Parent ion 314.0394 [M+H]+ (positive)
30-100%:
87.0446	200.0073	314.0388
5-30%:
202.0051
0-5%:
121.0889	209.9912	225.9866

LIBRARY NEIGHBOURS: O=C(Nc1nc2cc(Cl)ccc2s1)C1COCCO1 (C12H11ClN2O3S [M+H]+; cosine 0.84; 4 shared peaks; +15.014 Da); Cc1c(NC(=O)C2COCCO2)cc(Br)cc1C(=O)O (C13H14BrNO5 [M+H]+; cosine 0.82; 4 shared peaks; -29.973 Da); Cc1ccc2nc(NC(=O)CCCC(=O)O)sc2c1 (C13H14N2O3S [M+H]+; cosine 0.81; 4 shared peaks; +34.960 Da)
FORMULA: C13H16BrNO3
SMILES: c1c(NC(=O)C2COCCO2)cc(C)c(Br)c1C
INSTRUMENT: Bruker timsTOF Pro 2
COLLISION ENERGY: 20 eV
CCS: 166.4
